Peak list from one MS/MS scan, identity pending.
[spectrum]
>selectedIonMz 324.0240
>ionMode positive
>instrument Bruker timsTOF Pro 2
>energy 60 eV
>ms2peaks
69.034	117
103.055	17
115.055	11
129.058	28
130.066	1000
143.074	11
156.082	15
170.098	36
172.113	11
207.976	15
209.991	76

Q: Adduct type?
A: [M+H]+
Q: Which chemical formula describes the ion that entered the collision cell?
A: C14H15BrNO3+
Q: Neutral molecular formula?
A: C14H14BrNO3
Q: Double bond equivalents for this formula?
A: 8
Q: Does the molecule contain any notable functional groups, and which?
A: carboxylic acid, amide, benzene ring, aryl bromide
Q: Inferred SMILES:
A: O=C(O)C1CCN(C(=O)C2CC2)c2ccc(Br)cc21
